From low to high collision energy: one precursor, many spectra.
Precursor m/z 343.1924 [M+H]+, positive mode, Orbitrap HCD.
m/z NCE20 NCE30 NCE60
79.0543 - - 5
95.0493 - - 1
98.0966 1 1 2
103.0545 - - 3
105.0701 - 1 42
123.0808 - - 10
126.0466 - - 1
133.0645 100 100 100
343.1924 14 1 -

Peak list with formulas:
133.0645 C9H9O+; 105.0701 C8H9+
State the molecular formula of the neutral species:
C19H23FN4O
Connectivity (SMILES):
Cc1ccc(C(=O)NCC2CCN(c3ncc(F)cn3)CC2)c(C)c1
